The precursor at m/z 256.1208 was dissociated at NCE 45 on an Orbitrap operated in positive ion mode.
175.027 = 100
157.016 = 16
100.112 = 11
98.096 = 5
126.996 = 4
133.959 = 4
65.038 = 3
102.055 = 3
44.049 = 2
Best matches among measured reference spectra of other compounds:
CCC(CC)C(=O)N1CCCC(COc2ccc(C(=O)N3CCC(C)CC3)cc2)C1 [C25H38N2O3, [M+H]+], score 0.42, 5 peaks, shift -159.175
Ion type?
[M+H]+
Which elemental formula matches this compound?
C12H18ClN3O
In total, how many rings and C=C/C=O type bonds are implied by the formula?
5
In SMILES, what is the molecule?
CCc1n[nH]c(C(=O)N2CCCCCC2)c1Cl
